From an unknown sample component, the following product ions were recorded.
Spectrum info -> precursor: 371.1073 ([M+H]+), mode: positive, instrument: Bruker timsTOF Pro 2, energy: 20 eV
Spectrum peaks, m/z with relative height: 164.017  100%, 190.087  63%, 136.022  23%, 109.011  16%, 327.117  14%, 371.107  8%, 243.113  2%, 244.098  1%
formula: C19H18N2O4S
smiles: O=C(OCc1coc(-c2cccs2)n1)c1ccc(N2CCOCC2)cc1
